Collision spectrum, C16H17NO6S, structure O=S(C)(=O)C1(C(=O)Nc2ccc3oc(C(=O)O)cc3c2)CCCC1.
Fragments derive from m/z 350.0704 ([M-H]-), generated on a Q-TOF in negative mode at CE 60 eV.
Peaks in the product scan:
[63.9634, 289]|[78.9862, 749]|[115.0180, 120]|[131.0371, 353]|[132.0243, 189]|[132.0445, 119]|[158.0247, 783]|[180.0579, 407]|[181.0663, 999]|[183.0812, 729]
[226.0871, 289]
CCS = 182.5
